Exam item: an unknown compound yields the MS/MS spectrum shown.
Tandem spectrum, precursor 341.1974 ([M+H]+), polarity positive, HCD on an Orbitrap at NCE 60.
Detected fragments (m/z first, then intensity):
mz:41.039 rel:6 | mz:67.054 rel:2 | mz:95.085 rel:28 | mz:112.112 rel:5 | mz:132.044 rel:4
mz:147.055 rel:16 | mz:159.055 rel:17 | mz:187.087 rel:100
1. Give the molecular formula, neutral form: C19H24N4O2
2. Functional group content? urea, benzene ring
3. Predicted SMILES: CC(Cn1ncc2ccccc2c1=O)NC(=O)NC1CC2CCC1C2
